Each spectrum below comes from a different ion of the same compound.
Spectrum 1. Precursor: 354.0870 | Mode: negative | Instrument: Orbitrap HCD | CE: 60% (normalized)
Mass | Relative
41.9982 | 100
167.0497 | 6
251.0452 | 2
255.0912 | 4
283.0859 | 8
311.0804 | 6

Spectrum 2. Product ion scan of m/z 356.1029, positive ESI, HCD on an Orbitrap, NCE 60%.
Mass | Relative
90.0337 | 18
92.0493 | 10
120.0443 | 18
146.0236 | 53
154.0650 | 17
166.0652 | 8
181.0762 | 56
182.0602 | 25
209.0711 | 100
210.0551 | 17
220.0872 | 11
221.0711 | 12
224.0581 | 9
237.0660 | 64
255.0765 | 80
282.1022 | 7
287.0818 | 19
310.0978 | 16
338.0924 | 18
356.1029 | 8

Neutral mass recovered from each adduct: 355.0943 from 354.0870 as [M-H]-; 355.0956 from 356.1029 as [M+H]+.
FORMULA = C21H13N3O3
FRAGMENTS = from the [M+H]+ precursor, 338.0924 C21H12N3O2+; 237.0660 C14H9N2O2+; 209.0711 C13H9N2O+; 182.0602 C12H8NO+; 120.0443 C7H6NO+
SMILES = c1ccc2c(c1O)-n1c(nc3ccccc3c1=O)-c1ccccc1NC2=O
